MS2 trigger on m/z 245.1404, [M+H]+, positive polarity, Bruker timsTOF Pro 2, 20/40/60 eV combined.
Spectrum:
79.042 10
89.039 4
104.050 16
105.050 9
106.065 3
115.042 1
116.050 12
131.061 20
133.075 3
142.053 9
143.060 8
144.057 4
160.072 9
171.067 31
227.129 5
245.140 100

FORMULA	C13H16N4O
SMILES	CC(C)(C)C(=O)Nc1cc(-c2ccncc2)n[nH]1
